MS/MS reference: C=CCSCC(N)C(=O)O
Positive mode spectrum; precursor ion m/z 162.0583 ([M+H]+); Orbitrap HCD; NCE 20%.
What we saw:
41.0386 48
44.9793 31
73.0105 999
74.0058 32
145.0318 299
